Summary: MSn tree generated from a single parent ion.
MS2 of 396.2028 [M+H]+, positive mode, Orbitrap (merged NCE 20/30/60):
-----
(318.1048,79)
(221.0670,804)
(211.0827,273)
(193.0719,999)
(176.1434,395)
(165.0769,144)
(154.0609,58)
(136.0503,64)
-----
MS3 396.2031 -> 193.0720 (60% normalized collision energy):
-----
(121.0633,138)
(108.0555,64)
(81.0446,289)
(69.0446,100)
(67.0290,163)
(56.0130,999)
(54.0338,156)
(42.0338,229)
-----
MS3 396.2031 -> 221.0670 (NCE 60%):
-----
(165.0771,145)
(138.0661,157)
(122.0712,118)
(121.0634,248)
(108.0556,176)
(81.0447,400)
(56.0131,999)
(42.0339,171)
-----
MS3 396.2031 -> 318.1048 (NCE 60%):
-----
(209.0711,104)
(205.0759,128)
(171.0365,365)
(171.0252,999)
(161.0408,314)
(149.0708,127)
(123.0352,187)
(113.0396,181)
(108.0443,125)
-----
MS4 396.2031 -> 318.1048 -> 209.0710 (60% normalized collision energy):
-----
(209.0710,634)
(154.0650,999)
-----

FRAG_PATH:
C21H26N5O3+ -(C13H17NO)-> C8H9N4O2+
C21H26N5O3+ -(C12H17N)-> C9H9N4O3+
Q: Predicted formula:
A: C21H25N5O3
Q: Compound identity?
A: 1-[2-(2-benzylpiperidin-1-yl)-2-oxoethyl]-3,7-dimethyl-2,3,6,7-tetrahydro-1H-purine-2,6-dione
Q: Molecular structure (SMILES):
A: Cn1cnc2c1c(=O)n(CC(=O)N1CCCCC1Cc1ccccc1)c(=O)n2C
